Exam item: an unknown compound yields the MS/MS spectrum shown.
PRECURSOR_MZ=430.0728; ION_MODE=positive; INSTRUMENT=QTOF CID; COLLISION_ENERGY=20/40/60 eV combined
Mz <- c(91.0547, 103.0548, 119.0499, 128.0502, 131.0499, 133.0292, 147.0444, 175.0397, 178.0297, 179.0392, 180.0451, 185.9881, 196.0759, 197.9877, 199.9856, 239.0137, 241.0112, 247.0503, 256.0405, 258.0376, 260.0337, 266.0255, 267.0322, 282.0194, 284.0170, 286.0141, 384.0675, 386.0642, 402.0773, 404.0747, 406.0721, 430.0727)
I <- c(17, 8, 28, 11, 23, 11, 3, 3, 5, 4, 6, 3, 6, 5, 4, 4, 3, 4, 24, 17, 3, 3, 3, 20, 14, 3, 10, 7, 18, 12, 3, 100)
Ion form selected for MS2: [M+H]+. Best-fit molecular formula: C21H17Cl2N3O3. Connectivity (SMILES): Cc1nn(-c2ccc(Cl)c(Cl)c2)c(NC(=O)C2Cc3ccccc3C(=O)O2)c1C.
